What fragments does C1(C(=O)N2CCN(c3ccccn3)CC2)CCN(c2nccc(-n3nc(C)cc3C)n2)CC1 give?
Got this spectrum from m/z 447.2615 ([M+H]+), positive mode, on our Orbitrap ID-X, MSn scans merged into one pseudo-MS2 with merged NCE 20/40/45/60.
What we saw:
over 30% | 202.109 [C10H12N5+],256.156 [C14H18N5+],284.151 [C15H18N5O+],447.261 [C24H31N8O+]
5 to 30% | 52.018 [C3H2N+],79.029 [C4H3N2+],106.040 [C5H4N3+],109.076 [C6H9N2+],121.076 [C7H9N2+],122.071 [C6H8N3+],132.055 [C7H6N3+],164.118 [C9H14N3+],228.124 [C12H14N5+],240.124 [C13H14N5+]
up to 5% | 55.029,110.060 [C6H8NO+]
